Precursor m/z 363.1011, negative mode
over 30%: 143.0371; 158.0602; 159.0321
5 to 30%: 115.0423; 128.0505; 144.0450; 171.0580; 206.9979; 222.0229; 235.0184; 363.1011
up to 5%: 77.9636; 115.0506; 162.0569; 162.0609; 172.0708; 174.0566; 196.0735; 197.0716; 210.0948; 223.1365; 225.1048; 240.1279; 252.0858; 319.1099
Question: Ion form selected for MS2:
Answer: [M-H]-
Question: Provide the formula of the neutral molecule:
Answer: C17H20N2O5S
Question: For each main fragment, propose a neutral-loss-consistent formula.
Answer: 235.0184 C10H7N2O3S-, 222.0229 C10H8NO3S-, 206.9979 C9H5NO3S-, 158.0602 C10H8NO-, 144.0450 C9H6NO-, 128.0505 C9H6N-, 115.0423 C8H5N-, 77.9636 NO2S-
Question: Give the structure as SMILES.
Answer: COc1ccc(S(=O)(=O)N2CCCC(CC(=O)O)C2)c2ncccc12
Question: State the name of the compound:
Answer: 2-{1-[(5-methoxyquinolin-8-yl)sulfonyl]piperidin-3-yl}acetic acid
Question: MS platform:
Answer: Bruker timsTOF Pro 2
Question: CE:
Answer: 40 eV
Question: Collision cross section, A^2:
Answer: 176.7
